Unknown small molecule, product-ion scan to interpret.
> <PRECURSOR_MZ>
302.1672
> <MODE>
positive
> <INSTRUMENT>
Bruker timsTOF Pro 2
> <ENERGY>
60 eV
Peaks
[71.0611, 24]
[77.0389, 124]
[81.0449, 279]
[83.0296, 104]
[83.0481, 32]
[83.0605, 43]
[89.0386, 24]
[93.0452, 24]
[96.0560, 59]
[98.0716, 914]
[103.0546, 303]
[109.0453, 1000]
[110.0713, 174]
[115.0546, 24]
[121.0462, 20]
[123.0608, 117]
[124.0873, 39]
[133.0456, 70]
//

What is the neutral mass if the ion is [M+H]+? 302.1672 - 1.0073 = 301.1599 Da.
20 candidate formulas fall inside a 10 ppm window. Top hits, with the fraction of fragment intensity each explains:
C14H21F2N3O2 -0.9 ppm, 97%
C17H20FN3O +2.9 ppm, 100%
C10H17F2N9 +8.1 ppm, 100%
The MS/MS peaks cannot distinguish C17H20FN3O from C10H17F2N9. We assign C17H20FN3O (+2.9 ppm error, RDBE 9).
MS2 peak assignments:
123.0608 C8H8F+, loss of C9H13N3O
110.0713 C5H8N3+, loss of C12H13FO
109.0453 C7H6F+, loss of C10H15N3O; fluorobenzyl
103.0546 C8H7+, loss of C9H14FN3O
98.0716 C4H8N3+, loss of C13H13FO
81.0449 C4H5N2+, loss of C13H16FNO
77.0389 C6H5+, loss of C11H16FN3O; phenyl
Each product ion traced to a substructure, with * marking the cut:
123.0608 *CCc1ccc(F)cc1
110.0713 *Cn1ncc(C)c1N*
109.0453 *Cc1ccc(F)cc1
103.0546 *CCc1ccc(*)cc1
This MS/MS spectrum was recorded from Cc1cnn(CC2CC2)c1NC(=O)CCc1ccc(F)cc1, which has the formula C17H20FN3O.
